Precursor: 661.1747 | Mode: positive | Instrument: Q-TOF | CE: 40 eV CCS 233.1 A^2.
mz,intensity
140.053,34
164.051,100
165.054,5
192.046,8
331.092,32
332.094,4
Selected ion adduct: [2M+H]+
Provide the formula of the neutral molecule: C17H15FN2O2S
Fragment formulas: 164.051 C9H7FNO+; 140.053 C7H10NS+
Which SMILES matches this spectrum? CSc1ccccc1NC(=O)C1CC(=O)Nc2cc(F)ccc21
